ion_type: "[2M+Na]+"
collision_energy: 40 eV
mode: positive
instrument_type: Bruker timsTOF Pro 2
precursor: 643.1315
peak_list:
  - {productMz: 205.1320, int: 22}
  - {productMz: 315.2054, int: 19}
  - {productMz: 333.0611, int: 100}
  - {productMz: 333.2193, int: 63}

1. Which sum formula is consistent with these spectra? C14H15ClN2O4
2. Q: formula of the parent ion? C28H30Cl2N4NaO8+
